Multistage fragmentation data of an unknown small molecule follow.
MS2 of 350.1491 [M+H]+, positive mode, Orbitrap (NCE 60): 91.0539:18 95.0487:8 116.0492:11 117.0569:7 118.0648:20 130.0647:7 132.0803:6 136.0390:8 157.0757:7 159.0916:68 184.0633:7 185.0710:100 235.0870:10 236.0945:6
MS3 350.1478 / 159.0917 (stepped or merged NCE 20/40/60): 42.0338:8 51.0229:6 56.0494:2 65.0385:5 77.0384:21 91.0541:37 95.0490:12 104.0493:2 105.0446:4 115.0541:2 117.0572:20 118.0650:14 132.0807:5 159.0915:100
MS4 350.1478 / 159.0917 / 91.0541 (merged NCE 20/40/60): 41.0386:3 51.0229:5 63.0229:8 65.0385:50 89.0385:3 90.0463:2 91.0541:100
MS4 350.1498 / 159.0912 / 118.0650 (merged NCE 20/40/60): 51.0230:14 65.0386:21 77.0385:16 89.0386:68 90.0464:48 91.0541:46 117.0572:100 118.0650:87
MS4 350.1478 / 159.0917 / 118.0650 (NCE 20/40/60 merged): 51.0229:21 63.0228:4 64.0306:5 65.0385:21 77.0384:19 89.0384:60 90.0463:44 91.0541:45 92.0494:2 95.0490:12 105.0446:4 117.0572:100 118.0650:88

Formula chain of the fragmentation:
C20H20N3O3+, minus C10H9NO3 gives C10H11N2+, minus C3H4N2 gives C7H7+
C20H20N3O3+, minus C10H9NO3 gives C10H11N2+, minus C2H3N gives C8H8N+
C20H20N3O3+, minus C10H9NO3 gives C10H11N2+, minus C2H3N gives C8H8N+
formula	C20H19N3O3
name	ETHYL 3-(3-METHYL-1-PHENYL-1H-PYRAZOLE-5-AMIDO)BENZOATE
smiles	CCOC(=O)c1cccc(NC(=O)c2cc(C)nn2-c2ccccc2)c1
